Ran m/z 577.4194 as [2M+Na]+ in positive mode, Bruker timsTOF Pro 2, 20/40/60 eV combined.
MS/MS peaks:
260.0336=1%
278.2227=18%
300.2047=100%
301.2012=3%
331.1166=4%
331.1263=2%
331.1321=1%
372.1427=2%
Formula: C16H27N3O
Fragments: 300.2047 C16H27N3NaO+
